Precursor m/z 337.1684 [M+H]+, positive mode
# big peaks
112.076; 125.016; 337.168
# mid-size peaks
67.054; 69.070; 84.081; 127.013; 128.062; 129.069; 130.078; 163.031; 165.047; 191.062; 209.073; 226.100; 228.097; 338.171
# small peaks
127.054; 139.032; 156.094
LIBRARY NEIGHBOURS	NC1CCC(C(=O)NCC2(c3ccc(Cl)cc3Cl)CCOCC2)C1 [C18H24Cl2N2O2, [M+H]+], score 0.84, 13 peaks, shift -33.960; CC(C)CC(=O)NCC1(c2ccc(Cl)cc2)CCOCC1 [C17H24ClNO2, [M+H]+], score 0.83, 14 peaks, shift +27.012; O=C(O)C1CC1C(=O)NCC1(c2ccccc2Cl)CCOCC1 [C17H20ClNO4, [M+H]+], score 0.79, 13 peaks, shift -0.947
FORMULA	C18H25ClN2O2
FRAGMENTS	226.100 C12H17ClNO+, 209.073 C12H14ClO+, 191.062 C12H12Cl+, 165.047 C10H10Cl+, 163.031 C10H8Cl+, 125.016 C7H6Cl+, 112.076 C6H10NO+, 67.054 C5H7+
RDBE	7
SMILES	NC1CCC(C(=O)NCC2(c3ccccc3Cl)CCOCC2)C1
INSTRUMENT	Bruker timsTOF Pro 2
COLLISION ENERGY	stepped 20/40/60 eV
CCS	182.1
